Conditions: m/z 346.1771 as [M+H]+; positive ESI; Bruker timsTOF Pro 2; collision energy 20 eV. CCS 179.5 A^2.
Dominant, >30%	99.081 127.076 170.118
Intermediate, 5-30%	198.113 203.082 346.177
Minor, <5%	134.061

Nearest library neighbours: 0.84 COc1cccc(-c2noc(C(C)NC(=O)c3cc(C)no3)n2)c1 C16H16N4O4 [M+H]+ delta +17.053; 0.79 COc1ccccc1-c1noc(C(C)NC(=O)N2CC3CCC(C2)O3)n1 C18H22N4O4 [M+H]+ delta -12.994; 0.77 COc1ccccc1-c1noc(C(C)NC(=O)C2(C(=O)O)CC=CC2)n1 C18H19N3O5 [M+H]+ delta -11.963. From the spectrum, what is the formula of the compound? C18H23N3O4. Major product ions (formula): 203.082 C11H11N2O2+, 170.118 C9H16NO2+, 127.076 C7H11O2+, 99.081 C6H11O+. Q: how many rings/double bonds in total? 9. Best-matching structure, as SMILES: COCC1(C(=O)NC(C)c2nc(-c3ccccc3OC)no2)CCC1.
